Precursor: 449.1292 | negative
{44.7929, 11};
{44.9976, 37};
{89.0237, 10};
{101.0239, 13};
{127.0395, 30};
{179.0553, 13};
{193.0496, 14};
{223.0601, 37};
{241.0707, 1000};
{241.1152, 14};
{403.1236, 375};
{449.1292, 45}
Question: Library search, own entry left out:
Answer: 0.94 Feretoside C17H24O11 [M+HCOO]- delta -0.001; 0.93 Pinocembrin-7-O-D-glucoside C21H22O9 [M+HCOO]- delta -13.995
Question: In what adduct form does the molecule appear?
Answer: [M+HCOO]-
Question: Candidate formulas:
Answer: C12H18F2N10O2S (+1.7 ppm), C13H23ClF6N2O3 (+2.1 ppm), C17H24O11 (-2.1 ppm), C13H29ClN4O4S2 (-2.2 ppm), C17H21ClN8S (+2.9 ppm); 84 CHNOPSFCl formulas within 5 ppm
Question: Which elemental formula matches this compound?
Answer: C17H24O11
Question: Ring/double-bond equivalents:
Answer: 6
Question: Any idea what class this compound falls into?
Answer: Terpene glycosides
Question: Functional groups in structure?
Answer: ester, alcohol, methoxy, glycoside
Question: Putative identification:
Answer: Gardenoside
Question: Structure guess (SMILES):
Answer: OC1(CO)C=CC2C(C(=O)OC)=COC(OC3OC(CO)C(O)C(O)C3O)C21
Question: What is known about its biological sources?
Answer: Gardenia jasminoides, Galium mollugo, Catunaregam nilotica and 4 more
Question: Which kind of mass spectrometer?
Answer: Orbitrap ID-X
Question: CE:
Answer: NCE 15%
